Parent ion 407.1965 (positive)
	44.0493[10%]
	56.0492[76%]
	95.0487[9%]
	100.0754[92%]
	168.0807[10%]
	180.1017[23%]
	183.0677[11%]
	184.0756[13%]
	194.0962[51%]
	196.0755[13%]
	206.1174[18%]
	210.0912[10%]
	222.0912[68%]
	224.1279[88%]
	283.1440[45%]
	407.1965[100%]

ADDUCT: [M+H]+
FORMULA: C24H26N2O4
PRECURSOR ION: C24H27N2O4+
CLASS: Organoheterocyclic compounds > Indoles and derivatives > Carbazoles
GROUPS: alcohol; methoxy; secondary amine; benzene ring; indole
NAME: carvedilol
SMILES: c1cccc(OCCNCC(O)COc2cccc3[nH]c4ccccc4c23)c1OC
INSTRUMENT: Orbitrap ID-X
COLLISION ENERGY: merged NCE 20/30/60
